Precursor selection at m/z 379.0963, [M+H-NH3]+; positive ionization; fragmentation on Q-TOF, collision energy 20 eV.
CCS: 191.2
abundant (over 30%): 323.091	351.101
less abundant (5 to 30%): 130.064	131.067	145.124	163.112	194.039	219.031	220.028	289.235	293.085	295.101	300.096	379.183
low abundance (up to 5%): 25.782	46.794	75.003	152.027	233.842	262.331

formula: C20H18ClN5O2
groups: amide; benzene ring; aryl chloride
smiles: O=C(c1nnn(-c2ccccc2Cl)c1C)N1Cc2ccccc2CC1C(N)=O
